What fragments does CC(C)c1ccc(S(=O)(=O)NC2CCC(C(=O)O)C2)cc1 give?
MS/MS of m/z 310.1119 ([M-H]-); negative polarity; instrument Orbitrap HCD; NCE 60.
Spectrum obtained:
>30%: 134.097 198.060 [C9H12NO2S-]
5-30%: 63.962 [O2S-] 64.970 [HO2S-] 78.973 [HNO2S-] 79.981 [H2NO2S-] 118.066 183.036 [C8H9NO2S-]
<5%: 61.970 [NOS-] 182.029 [C8H8NO2S-]
